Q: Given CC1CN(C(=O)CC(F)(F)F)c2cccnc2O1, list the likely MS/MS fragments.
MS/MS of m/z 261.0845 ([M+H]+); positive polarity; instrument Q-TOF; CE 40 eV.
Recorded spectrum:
mz|norm. int.
151.088|43
133.077|5
123.092|7
111.006|8
110.048|100
95.037|6
82.052|5
81.045|5
Collision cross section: 149.2
